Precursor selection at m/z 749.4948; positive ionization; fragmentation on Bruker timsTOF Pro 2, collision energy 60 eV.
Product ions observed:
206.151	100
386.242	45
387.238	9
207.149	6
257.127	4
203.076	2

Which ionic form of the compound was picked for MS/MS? [2M+Na]+
Anyone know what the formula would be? C20H33N3O3
MS2 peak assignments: 386.242 C20H33N3NaO3+, 257.127 C13H18N2NaO2+, 207.149 C12H19N2O+, 206.151 C11H21NNaO+
SMILES: OC1CCCCC1C1CCCCN1C(=O)NCC(c1ccco1)N(C)C
